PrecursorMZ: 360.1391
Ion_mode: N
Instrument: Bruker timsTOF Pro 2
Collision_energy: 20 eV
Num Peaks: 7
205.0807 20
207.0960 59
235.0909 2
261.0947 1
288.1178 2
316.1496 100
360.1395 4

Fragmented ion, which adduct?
[M-H]-
Possible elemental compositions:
C18H23N3O3S (+1.0 ppm), C14H26ClF2NO5 (-1.1 ppm), C17H25ClFNO4 (+2.1 ppm); 76 CHNOPSFCl formulas within 10 ppm
Elemental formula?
C18H23N3O3S
Best-matching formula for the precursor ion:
C18H22N3O3S-
Determine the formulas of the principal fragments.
316.1496 C17H22N3OS-
Annotation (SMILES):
c1(C(=O)O)sccc1CN1CCC(Cc2nc(C3CCC3)no2)CC1
Name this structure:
3-({4-[(3-cyclobutyl-1,2,4-oxadiazol-5-yl)methyl]piperidin-1-yl}methyl)thiophene-2-carboxylic acid
